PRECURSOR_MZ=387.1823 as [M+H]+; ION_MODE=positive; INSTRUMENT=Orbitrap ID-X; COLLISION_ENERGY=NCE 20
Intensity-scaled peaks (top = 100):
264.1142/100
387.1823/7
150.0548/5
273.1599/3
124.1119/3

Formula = C20H23FN4O3
Smiles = COc1cccc(NC(=O)N2CC3CCCC3(COc3ncc(F)cn3)C2)c1
